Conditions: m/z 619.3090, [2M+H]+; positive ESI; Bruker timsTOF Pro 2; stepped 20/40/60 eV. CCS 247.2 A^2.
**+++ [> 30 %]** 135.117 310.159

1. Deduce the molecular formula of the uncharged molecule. C15H23N3O2S
2. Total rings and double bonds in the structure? 6
3. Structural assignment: c1c(S(=O)(=O)NC23CC4CC(CC(C4)C2)C3)nc(C)n1C
